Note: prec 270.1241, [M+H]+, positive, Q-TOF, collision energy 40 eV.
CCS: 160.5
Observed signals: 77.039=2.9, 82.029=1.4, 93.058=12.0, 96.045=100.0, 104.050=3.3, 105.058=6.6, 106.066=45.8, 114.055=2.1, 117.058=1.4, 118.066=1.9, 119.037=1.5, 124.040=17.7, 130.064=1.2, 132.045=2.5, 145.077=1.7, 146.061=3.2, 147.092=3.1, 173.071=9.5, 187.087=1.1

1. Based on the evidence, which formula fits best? C15H15N3O2
2. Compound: N-(2-cyanoethyl)-2-(5-methyl-1,2-oxazol-3-yl)-N-phenylacetamide
3. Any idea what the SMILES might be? Cc1cc(CC(=O)N(CCC#N)c2ccccc2)no1
